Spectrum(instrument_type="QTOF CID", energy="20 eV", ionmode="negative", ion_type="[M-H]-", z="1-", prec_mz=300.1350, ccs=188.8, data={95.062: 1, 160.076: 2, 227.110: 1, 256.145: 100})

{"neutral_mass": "301.1426", "formula": "C16H19N3O3", "rdbe": "9", "groups": "carboxylic acid, amide, benzene ring, pyrazole", "smiles": "CCC(NC(=O)c1cn(C)nc1C)(C(=O)O)c1ccccc1"}
